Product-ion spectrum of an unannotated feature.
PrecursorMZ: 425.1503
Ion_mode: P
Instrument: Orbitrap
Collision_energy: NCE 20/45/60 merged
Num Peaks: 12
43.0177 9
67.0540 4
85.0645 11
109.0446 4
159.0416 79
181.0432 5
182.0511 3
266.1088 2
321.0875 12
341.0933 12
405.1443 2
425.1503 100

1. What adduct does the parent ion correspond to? [M+H]+
2. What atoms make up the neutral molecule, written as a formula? C21H23F3N2O2S
3. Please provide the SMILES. O=c1nc(SCc2ccc(C(F)(F)F)cc2)c2c(n1CC1CCCO1)CCCC2
